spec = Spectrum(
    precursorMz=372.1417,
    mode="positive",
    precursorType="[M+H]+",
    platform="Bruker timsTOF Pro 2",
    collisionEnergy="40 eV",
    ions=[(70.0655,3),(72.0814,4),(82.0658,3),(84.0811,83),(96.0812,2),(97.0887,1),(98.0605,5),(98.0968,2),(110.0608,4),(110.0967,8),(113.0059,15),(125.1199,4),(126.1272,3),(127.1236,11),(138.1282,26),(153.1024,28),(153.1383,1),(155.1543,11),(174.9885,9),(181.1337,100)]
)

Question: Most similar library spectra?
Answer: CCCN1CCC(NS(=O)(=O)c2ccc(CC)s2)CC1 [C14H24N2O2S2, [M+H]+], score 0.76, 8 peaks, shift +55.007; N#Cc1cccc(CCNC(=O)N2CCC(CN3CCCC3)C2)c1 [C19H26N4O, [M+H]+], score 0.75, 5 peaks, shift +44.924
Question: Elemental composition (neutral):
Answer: C16H25N3O3S2
Question: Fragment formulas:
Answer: 181.1337 C10H17N2O+; 153.1024 C8H13N2O+; 84.0811 C5H10N+
Question: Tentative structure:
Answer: CC1C(N2CCCC2)CCN1C(=O)NCc1ccc(S(C)(=O)=O)s1
